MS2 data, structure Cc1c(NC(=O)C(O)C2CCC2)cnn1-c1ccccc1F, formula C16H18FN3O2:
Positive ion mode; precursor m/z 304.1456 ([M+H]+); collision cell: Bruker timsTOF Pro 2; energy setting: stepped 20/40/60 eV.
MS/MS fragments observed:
95.029:57[C6H4F+] 95.049:44[C6H7O+] 109.041:53 111.048:47 122.040:51 128.050:41 136.056:269 148.055:131 163.067:57[C9H8FN2+] 175.067:210[C10H8FN2+] 190.078:85[C10H9FN3+] 198.067:39 218.073:413[C11H9FN3O+] 220.088:84[C11H11FN3O+] 258.141:46[C15H17FN3+] 304.146:999[C16H19FN3O2+]
CCS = 174.5
